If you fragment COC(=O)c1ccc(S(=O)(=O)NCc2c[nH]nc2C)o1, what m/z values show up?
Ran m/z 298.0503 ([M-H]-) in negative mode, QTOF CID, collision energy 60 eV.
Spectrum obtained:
m/z 77.9648: 100
m/z 81.0453: 52
m/z 83.0132: 8
m/z 92.9970: 11
m/z 106.0405: 25
m/z 110.0000: 7
m/z 125.0243: 3
